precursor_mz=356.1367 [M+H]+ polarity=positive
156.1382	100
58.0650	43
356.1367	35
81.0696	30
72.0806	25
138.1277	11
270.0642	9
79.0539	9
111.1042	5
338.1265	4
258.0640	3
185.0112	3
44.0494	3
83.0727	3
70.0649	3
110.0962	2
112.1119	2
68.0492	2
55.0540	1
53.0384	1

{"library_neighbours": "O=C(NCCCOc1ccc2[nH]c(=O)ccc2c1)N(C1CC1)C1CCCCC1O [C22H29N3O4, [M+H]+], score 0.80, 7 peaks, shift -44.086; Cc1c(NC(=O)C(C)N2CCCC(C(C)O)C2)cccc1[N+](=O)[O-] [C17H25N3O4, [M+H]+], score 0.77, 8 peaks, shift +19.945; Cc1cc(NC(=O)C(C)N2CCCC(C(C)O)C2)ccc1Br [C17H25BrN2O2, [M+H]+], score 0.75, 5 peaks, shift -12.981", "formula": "C16H22ClN3O4", "smiles": "CC(C(=O)Nc1cc([N+](=O)[O-])ccc1Cl)N(C)CC1CCCC1O", "instrument": "Orbitrap ID-X", "collision_energy": "merged NCE 20/30/60"}
